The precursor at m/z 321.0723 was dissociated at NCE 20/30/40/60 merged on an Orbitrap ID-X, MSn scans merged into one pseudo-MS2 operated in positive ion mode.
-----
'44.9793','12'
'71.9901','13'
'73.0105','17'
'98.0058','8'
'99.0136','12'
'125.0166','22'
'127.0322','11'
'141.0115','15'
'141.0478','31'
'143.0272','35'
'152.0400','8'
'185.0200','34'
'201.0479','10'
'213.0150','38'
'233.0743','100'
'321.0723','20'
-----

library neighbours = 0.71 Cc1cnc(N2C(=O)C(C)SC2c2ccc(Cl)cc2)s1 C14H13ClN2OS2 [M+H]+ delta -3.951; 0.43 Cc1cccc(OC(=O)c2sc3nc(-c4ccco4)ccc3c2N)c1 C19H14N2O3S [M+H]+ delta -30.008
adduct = [M+H]+
formula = C15H16N2O2S2
fragments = 233.0743 C12H13N2OS+, 213.0150 C8H9N2OS2+, 143.0272 C5H7N2OS+
smiles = COc1ccccc1C1SC(C)C(=O)N1c1ncc(C)s1
